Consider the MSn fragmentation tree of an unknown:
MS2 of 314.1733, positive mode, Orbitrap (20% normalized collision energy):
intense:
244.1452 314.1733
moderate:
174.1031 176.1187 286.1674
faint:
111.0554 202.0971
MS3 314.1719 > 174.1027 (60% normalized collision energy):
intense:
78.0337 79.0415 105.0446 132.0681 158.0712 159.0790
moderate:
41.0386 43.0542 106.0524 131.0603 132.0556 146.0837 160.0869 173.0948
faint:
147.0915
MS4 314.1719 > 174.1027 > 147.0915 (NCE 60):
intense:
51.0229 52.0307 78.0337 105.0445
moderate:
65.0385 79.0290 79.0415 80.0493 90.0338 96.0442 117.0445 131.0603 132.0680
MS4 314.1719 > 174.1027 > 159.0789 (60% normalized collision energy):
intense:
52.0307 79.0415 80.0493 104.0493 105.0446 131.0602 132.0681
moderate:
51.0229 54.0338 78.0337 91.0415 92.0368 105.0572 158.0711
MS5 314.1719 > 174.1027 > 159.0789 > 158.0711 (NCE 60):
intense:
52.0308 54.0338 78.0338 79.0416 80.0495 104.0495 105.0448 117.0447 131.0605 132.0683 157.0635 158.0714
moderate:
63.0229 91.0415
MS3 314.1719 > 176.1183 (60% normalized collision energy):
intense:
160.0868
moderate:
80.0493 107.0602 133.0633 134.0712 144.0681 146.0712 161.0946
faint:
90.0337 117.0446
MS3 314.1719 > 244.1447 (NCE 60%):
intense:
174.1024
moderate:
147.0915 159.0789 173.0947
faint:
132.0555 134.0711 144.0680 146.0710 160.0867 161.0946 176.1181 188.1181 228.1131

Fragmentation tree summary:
C15H20N7O+ -(C5H8N4O)-> C10H12N3+ -(CHN)-> C9H11N2+
C15H20N7O+ -(C5H8N4O)-> C10H12N3+ -(CH3)-> C9H9N3+ -(H)-> C9H8N3+
C15H20N7O+ -(C5H6N4O)-> C10H14N3+
C15H20N7O+ -(CH2N4)-> C14H18N3O+
{"adduct": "[M+H]+", "formula": "C15H19N7O", "smiles": "C(CC(=O)Nc1ccc2nc(C(C)C)[nH]c2c1)Cn1cnnn1"}
